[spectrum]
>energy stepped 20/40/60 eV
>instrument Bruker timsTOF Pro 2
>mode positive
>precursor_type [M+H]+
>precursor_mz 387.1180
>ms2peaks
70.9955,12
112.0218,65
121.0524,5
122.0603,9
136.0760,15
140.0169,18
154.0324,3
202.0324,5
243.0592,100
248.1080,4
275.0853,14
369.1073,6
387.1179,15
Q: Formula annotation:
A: C20H19FN2O3S
Q: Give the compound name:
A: N-{5-[(3-fluorophenoxy)methyl]-2-methoxyphenyl}-2-(2-methyl-1,3-thiazol-4-yl)acetamide
Q: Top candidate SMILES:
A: COc1ccc(COc2cccc(F)c2)cc1NC(=O)Cc1csc(C)n1
